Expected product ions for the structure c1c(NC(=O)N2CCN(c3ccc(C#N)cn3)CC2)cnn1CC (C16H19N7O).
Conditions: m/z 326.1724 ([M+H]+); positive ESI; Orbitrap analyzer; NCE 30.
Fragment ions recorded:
215.093 514
189.113 730
173.082 220
172.087 226
156.138 159
146.071 999
138.066 423
